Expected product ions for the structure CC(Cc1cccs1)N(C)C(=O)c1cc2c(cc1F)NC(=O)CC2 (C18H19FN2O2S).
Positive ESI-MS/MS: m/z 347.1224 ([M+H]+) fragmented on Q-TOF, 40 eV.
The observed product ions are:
strong (>30%): 97.011 [C5H5S+] 192.046 [C10H7FNO2+]
medium (5-30%): 125.042 [C7H9S+] 223.089 [C11H12FN2O2+]
weak (<5%): 91.055 [C7H7+] 136.057 [C8H7FN+] 164.051 [C9H7FNO+] 166.066 [C9H9FNO+]
Ion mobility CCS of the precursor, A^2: 177.9
